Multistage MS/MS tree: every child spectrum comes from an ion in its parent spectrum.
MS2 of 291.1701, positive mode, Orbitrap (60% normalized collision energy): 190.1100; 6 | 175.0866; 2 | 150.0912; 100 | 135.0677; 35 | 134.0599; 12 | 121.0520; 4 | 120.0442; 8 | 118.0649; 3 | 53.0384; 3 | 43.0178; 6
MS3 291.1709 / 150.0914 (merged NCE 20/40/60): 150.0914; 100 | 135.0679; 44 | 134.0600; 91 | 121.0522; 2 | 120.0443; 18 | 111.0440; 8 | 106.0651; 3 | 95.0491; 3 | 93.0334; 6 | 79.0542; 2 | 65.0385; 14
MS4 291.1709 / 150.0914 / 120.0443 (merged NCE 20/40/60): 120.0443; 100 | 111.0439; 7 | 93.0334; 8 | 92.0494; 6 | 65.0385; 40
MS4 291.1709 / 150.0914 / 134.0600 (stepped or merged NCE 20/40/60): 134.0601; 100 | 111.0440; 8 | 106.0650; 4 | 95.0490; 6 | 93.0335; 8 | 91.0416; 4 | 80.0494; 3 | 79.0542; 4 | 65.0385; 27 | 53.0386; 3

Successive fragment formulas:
C16H23N2O3+, minus C7H11NO2 gives C9H12NO+, minus C2H6 gives C7H6NO+
C16H23N2O3+, minus C7H11NO2 gives C9H12NO+, minus CH4 gives C8H8NO+
Question: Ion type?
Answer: [M+H]+
Question: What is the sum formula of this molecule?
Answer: C16H22N2O3
Question: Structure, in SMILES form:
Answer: COc1ccccc1N1CCN(C(C(=O)O)C2CC2)CC1
